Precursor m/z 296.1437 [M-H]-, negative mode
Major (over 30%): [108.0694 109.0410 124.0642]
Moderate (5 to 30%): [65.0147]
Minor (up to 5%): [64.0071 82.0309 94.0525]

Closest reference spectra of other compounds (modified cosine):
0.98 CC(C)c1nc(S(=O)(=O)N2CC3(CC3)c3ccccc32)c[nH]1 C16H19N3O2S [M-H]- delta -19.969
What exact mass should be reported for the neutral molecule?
297.1511
Chemical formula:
C14H23N3O2S
Which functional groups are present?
sulfonamide, imidazole
Resolved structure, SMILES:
CC(C)c1nc(S(=O)(=O)N(CC2CC2)CC2CC2)c[nH]1
Can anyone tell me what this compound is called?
N,N-bis(cyclopropylmethyl)-2-(propan-2-yl)-1H-imidazole-4-sulfonamide
MS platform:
Bruker timsTOF Pro 2
Which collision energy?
60 eV
Collision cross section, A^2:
170.7
